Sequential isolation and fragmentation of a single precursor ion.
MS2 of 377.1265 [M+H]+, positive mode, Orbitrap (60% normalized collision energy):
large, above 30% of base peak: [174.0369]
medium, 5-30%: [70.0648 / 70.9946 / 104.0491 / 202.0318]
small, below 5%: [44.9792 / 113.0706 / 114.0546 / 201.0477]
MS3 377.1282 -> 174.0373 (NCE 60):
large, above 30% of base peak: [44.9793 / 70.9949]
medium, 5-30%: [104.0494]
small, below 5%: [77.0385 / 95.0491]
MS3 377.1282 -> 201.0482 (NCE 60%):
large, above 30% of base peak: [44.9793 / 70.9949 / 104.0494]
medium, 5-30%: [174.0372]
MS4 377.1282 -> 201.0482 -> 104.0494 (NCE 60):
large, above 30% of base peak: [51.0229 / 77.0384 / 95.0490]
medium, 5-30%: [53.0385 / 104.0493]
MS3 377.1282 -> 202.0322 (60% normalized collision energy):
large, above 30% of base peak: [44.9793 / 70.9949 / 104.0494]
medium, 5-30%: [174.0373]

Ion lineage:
C17H21N4O4S+ -(C7H13N3O4)-> C10H8NS+
C17H21N4O4S+ -(C6H12N2O4)-> C11H9N2S+
C17H21N4O4S+ -(C6H13N3O3)-> C11H8NOS+
FORMULA	C17H20N4O4S
SMILES	NC(=O)NCCCC(NC(=O)Cc1csc(-c2ccccc2)n1)C(=O)O
